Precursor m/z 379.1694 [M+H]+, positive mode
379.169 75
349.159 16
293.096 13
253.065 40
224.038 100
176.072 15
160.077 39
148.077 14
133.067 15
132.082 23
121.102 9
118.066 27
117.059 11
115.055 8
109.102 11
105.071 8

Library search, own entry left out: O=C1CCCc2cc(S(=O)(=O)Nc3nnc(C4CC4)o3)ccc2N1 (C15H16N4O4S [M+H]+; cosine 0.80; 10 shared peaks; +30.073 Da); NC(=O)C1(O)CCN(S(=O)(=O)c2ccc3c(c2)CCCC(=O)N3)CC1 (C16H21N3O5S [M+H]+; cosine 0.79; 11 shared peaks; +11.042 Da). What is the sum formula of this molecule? C19H26N2O4S. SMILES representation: O=C1CCCc2cc(S(=O)(=O)N3CCCC3C3CCOCC3)ccc2N1. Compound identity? 7-{[2-(oxan-4-yl)pyrrolidin-1-yl]sulfonyl}-2,3,4,5-tetrahydro-1H-1-benzazepin-2-one. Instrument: Bruker timsTOF Pro 2. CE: 20/40/60 eV combined. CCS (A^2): 188.1.
